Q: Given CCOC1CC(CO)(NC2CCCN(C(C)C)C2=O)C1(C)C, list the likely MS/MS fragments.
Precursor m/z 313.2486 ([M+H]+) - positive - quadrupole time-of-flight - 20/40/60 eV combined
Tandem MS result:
m/z | Height
70.0662 | 0.04
77.0397 | 0.03
83.0864 | 0.05
91.0551 | 0.03
93.0707 | 0.04
111.0812 | 0.13
112.1130 | 0.23
139.1239 | 0.04
157.1341 | 0.55
249.1967 | 0.12
313.2489 | 1.00
